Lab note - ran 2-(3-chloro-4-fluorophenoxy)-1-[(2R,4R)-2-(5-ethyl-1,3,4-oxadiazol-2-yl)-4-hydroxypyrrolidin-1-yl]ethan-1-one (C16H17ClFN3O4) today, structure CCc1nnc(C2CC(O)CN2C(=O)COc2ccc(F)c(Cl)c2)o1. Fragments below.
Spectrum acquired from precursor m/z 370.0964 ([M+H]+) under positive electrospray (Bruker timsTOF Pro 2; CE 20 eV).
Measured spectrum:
idx	MZ	Relative	Annotation
1	86.0611	4	C4H8NO+
2	159.0013	5	C7H5ClFO+
3	224.1039	10
4	244.0542	15	C11H12ClFNO2+
5	257.0489	17
6	272.0491	48	C12H12ClFNO3+
7	370.0970	100	C16H18ClFN3O4+
Ion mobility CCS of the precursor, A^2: 252.7
